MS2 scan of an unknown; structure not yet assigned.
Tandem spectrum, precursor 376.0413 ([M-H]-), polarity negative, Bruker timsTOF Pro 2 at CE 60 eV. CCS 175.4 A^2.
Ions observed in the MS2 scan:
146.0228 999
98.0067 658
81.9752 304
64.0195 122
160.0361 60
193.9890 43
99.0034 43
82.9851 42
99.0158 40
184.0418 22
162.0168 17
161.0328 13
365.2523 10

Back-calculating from [M-H]-, 376.0413 + 1.0073 yields a neutral mass of 377.0486 Da.
Mass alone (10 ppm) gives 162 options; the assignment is C14H14F3N3O2S2, error +1.7 ppm, RDBE 8.
Assign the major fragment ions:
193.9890 C6H3F3NOS-, loss of C8H10N2OS
98.0067 C4H4NS-, loss of C10H9F3N2O2S
81.9752 C3NS-, loss of C11H13F3N2O2S
Final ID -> O=S(=O)(NC(c1ncc(C)s1)C1CC1)c1ccc(C(F)(F)F)nc1 | C14H14F3N3O2S2
